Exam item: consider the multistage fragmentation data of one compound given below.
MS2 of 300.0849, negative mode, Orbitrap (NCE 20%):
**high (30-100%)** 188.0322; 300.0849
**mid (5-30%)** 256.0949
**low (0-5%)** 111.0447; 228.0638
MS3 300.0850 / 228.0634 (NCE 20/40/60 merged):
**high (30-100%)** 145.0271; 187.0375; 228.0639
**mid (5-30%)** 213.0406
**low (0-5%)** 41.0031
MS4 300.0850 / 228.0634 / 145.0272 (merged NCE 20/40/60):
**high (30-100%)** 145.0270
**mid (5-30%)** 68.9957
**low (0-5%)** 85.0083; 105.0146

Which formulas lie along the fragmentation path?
C14H13F3NO3-, minus FH5O3 gives C14H8F2N-
Fragmented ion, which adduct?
[M-H]-
Which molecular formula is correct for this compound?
C14H14F3NO3
Compound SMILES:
O=C(O)CC1(NC(=O)c2cccc(C(F)(F)F)c2)CCC1
